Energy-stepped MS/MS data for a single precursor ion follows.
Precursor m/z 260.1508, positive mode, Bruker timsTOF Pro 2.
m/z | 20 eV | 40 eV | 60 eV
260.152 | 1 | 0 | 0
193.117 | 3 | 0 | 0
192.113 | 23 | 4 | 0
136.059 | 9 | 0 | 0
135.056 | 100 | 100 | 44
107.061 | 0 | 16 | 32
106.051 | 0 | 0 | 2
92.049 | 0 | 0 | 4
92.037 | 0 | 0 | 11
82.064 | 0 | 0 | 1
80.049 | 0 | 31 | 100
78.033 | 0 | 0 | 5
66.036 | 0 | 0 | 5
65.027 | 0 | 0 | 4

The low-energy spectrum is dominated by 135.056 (C7H7N2O+), the high-energy spectrum by 80.049 (C5H6N+).
Q: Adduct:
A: [M+H]+
Q: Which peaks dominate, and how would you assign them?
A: 192.113 C10H14N3O+; 135.056 C7H7N2O+; 107.061 C6H7N2+; 92.037 C5H4N2+; 80.049 C5H6N+
Q: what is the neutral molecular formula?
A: C13H17N5O
Q: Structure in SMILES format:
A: N(C(=O)c1ccc(NC)nc1)C(C)Cn1cccn1
Q: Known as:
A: 6-(methylamino)-N-[1-(1H-pyrazol-1-yl)propan-2-yl]pyridine-3-carboxamide
